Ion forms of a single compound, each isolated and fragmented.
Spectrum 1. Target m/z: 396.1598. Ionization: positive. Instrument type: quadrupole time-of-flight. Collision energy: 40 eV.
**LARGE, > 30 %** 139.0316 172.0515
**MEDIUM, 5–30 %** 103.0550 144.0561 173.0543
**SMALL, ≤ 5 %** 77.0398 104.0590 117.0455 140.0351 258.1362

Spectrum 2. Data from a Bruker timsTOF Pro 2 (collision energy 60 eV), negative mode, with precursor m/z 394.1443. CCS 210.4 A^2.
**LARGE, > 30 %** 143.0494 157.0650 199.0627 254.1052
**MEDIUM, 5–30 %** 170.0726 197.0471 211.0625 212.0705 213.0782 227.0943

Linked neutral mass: 395.1525 from 396.1598 as [M+H]+, 395.1516 from 394.1443 as [M-H]-
Question: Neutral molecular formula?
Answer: C21H22ClN5O
Question: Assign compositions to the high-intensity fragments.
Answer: from the [M+H]+ precursor, 144.0561 C8H6N3+; 139.0316 C8H8Cl+; 103.0550 C8H7+
Question: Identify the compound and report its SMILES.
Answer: CC(c1ccccc1Cl)N1CCN(C(=O)c2ccc(-c3ncn[nH]3)cc2)CC1
